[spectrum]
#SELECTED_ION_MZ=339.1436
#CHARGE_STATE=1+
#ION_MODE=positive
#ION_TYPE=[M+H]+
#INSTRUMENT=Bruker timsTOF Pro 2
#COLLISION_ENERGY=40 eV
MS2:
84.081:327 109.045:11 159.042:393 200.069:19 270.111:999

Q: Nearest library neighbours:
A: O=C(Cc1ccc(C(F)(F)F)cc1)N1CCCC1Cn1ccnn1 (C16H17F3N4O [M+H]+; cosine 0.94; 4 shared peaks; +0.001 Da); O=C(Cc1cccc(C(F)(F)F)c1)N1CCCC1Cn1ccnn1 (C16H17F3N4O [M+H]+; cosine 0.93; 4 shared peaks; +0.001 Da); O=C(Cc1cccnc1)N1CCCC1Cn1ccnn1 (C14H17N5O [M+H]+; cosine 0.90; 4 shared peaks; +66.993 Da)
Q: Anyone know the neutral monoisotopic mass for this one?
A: 338.1354
Q: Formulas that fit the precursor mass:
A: C11H15FN10O2 (-0.1 ppm), C11H23FN6OS2 (+1.3 ppm), C16H17F3N4O (+2.6 ppm), C18H26O2S2 (-3.2 ppm), C14H22N6S2 (+4.7 ppm); 56 CHNOPSFCl formulas within 10 ppm
Q: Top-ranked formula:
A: C16H17F3N4O
Q: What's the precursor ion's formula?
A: C16H18F3N4O+
Q: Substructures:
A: amide; benzene ring; pyrrolidine; trifluoromethyl
Q: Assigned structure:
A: O=C(Cc1ccccc1C(F)(F)F)N1CCCC1Cn1ccnn1
